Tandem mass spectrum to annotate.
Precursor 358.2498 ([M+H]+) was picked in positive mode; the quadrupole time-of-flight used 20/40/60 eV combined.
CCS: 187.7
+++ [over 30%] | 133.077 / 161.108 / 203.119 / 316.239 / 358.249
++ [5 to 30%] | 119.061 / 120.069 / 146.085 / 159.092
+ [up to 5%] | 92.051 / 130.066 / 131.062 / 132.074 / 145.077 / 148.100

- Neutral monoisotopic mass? 357.2416
- What's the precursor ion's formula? C21H32N3O2+
- Peak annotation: 316.239 C19H30N3O+; 203.119 C12H15N2O+; 161.108 C10H13N2+; 159.092 C10H11N2+; 146.085 C9H10N2+; 133.077 C8H9N2+; 120.069 C7H8N2+; 119.061 C7H7N2+
- Write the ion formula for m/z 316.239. C19H30N3O+
- What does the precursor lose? C2H2O (ketene) to 316.239
- Give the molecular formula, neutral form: C21H31N3O2
- Rings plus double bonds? 8
- Key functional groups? amide, aniline nitrogen, benzene ring
- What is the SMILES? CC(=O)N1CCCN(CC(=O)N(C)CC2CCCCC2)c2ccccc21
- Best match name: 2-(5-acetyl-2,3,4,5-tetrahydro-1H-1,5-benzodiazepin-1-yl)-N-(cyclohexylmethyl)-N-methylacetamide
